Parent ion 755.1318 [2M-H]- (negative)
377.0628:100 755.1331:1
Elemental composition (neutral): C14H16F2N2O6S. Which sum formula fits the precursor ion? C28H31F4N4O12S2-. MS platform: Bruker timsTOF Pro 2. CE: 20 eV. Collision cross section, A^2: 250.8.
